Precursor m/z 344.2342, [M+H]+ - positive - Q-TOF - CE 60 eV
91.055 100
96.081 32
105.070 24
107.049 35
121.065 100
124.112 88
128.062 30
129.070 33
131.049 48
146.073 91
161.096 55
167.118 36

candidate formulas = C15H32F3N3S (+0.1 ppm), C19H34ClNO2 (-2.6 ppm), C20H29N3O2 (+2.8 ppm), C10H27F2N9O2 (+3.9 ppm), C17H30F5N (-8.5 ppm); 20 CHNOPSFCl formulas within 10 ppm
formula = C20H29N3O2
smiles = COc1ccc(C2CCN(C(=O)NC3CCN(C4CC4)CC3)C2)cc1
name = N-(1-cyclopropylpiperidin-4-yl)-3-(4-methoxyphenyl)pyrrolidine-1-carboxamide
